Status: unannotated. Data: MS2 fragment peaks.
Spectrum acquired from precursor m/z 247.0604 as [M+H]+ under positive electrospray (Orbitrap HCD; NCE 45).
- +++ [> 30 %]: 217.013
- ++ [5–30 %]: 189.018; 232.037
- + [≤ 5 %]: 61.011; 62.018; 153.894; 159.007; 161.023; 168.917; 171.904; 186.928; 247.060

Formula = C13H10O5
Class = Furanocoumarins
Name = Isopimpinellin
Smiles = O(C)c1c2ccoc2c(OC)c2oc(=O)ccc12
